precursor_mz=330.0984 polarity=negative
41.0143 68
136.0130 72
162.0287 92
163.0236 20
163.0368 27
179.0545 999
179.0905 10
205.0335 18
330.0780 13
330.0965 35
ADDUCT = [M-H]-
FORMULA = C13H13F4N5O
GROUPS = urea; benzene ring; trifluoromethyl; aryl fluoride
SMILES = Cc1cccc(NC(=O)NC(C)c2nc(C(F)(F)F)n[nH]2)c1F
INSTRUMENT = Orbitrap ID-X
COLLISION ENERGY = stepped or merged NCE 15/20/60
